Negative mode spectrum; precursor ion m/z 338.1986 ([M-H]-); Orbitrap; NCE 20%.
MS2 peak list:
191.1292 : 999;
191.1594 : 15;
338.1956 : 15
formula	C19H25N5O
smiles	Cc1cc(NC2CCN(C(=O)Nc3ccc(C)c(C)c3)CC2)ncn1
